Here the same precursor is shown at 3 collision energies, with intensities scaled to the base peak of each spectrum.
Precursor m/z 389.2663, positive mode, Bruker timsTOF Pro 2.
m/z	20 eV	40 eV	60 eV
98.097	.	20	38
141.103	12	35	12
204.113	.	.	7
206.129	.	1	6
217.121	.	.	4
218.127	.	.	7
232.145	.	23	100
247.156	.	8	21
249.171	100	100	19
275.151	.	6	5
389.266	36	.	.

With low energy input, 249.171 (C13H21N4O+) is the prominent product ion; with high energy input, 232.145 (C13H18N3O+) is.
Adduct: [M+H]+
Formula: C20H32N6O2
Smiles: O=C(NC1CCCCNC1)N1CCC(c2nccc(N3CCOCC3)n2)CC1
